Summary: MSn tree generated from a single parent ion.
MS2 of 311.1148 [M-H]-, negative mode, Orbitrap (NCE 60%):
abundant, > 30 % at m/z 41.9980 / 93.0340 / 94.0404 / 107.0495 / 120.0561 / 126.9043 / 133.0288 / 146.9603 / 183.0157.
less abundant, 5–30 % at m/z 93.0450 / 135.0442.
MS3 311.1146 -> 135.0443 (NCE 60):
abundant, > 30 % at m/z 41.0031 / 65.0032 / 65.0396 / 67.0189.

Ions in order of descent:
C16H15N4O3- -(C8H8N4O)-> C8H7O2-
formula	C16H16N4O3
smiles	O=C(Cc1ccc2c(c1)OCO2)N1CC(Nc2ccncn2)C1
name	2-(2H-1,3-benzodioxol-5-yl)-1-{3-[(pyrimidin-4-yl)amino]azetidin-1-yl}ethan-1-one
